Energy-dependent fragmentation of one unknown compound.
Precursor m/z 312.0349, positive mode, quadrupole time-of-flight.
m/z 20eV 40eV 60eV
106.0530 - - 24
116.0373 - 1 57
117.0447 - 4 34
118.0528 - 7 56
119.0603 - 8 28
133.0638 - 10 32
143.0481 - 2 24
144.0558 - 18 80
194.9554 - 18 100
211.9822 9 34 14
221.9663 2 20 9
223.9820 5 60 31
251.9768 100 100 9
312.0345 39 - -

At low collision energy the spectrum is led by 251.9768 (C9H7BrN3O+); at high energy, 194.9554 (C7H4BrN2+) takes over.
- Which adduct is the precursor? [M+H]+
- Annotate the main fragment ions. 251.9768 C9H7BrN3O+, 223.9820 C8H7BrN3+, 221.9663 C8H5BrN3+, 211.9822 C7H7BrN3+, 194.9554 C7H4BrN2+, 144.0558 C8H6N3+, 119.0603 C7H7N2+, 118.0528 C7H6N2+
- What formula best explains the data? C12H14BrN3O2
- Write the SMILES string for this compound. CC(C)OCC(=O)Nc1ncc2[nH]ccc2c1Br
